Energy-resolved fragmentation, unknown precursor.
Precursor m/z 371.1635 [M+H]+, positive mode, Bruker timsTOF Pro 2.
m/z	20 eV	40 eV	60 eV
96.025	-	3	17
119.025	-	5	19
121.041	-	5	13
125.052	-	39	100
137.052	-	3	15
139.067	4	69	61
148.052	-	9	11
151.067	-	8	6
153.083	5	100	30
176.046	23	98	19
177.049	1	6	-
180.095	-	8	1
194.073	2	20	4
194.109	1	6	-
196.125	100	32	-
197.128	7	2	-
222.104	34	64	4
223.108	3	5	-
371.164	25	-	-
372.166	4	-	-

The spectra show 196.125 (C10H15FN3+) as the strongest signal at low energy, with 125.052 (C6H6FN2+) taking its place at high energy.
1. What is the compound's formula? C18H19FN6O2
2. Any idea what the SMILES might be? COc1ncc(NC(=O)N2CCCN(c3ncccc3F)CC2)cc1C#N
